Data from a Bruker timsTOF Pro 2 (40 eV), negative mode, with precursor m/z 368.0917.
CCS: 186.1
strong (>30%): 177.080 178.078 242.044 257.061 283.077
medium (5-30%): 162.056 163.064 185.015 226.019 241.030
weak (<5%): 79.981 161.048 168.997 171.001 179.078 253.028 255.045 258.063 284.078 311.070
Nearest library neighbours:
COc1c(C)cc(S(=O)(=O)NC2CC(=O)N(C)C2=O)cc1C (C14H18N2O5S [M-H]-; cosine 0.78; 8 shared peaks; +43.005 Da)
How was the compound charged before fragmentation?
[M-H]-
Deduce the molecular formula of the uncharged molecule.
C15H19N3O6S
Key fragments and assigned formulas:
283.077 C12H15N2O4S-; 257.061 C10H13N2O4S-; 177.080 C10H11NO2-
Enter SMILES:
COc1ccc(S(=O)(=O)NC2CC(=O)N(C)C2=O)cc1C(=O)N(C)C
